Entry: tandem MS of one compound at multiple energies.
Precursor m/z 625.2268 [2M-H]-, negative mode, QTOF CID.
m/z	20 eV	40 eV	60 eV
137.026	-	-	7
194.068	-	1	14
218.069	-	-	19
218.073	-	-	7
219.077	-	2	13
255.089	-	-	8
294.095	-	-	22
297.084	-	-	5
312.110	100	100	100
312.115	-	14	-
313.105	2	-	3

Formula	C15H15N5O3
Smiles	Cn1c(=O)c2c(nc3n2CCN3c2ccccc2O)n(C)c1=O
